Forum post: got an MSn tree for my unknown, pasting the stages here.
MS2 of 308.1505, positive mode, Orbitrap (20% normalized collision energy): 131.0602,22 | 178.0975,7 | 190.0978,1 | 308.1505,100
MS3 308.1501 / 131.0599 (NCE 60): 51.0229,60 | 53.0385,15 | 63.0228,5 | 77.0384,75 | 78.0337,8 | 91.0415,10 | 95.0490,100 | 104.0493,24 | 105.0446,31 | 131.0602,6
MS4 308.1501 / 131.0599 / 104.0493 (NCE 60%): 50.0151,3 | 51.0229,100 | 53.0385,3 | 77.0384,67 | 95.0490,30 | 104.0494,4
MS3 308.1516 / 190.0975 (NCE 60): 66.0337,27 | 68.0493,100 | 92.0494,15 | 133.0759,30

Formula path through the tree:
C17H18N5O+, minus C9H11N3O gives C8H7N2+, minus CHN gives C7H6N+
C17H18N5O+, minus C7H6N2 gives C10H12N3O+
1. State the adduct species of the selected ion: [M+H]+
2. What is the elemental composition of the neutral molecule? C17H17N5O
3. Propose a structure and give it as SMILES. Cc1cc(C(=O)NCc2nc3ccccc3[nH]2)nc(C2CC2)n1
